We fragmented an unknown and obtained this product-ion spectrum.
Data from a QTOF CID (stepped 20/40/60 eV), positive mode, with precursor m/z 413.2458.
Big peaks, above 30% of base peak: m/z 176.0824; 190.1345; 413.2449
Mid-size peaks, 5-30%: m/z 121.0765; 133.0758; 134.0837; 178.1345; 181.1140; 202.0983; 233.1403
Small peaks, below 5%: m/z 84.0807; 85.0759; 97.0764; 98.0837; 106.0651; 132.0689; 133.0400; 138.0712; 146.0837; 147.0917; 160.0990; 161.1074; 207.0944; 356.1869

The [M+H]+ assignment implies a neutral mass of 413.2458 - 1.0073 = 412.2385 Da.
Of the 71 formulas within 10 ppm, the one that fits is C22H29FN6O (-0.4 ppm, RDBE 11).
Taking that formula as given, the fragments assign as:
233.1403 C12H17N4O+, loss of C10H13FN2
202.0983 C11H12N3O+, loss of C11H18FN3
181.1140 C10H14FN2+, loss of C12H16N4O
176.0824 C9H10N3O+, loss of C13H20FN3
161.1074 C10H13N2+, loss of C12H17FN4O
147.0917 C9H11N2+, loss of C13H19FN4O
133.0758 C8H9N2+, loss of C14H21FN4O
121.0765 C7H9N2+, loss of C15H21FN4O
98.0837 C5H10N2+, loss of C17H20FN4O
For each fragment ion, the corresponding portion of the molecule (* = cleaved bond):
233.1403 *C(=O)NCc1ccc(N2CCN(C)CC2)nc1
202.0983 *NC(=O)N1CCN(c2ccccc2*)CC1
181.1140 *N1CCN(c2ccccc2F)CC1
161.1074 *c1ccccc1N1CCN(*)CC1
Solution: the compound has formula C22H29FN6O and SMILES CN1CCN(c2ccc(CNC(=O)N3CCN(c4ccccc4F)CC3)cn2)CC1.
